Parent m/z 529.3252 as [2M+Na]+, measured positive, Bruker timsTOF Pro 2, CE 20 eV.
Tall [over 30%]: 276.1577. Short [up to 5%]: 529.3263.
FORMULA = C14H23NO3
FRAGMENTS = 276.1577 C14H23NNaO3+
RDBE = 4
